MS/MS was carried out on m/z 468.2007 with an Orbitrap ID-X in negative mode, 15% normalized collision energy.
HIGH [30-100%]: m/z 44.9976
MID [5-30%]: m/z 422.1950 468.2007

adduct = [M+HCOO]-
neutral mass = 423.2019
candidate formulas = C15H30ClF4N5O2 (+0.2 ppm), C21H25N7O3 (+1.4 ppm), C26H30FNOS (-1.7 ppm), C17H30FN3O8 (+1.9 ppm); 52 CHNOPSFCl formulas within 5 ppm
formula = C21H25N7O3
neutral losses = CH2O2 (formic acid from the adduct) to 422.1950
rdbe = 13
smiles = COc1ccc(CNC(=O)N2CC3CN(c4ccc5nncn5n4)CC3C2)cc1OC
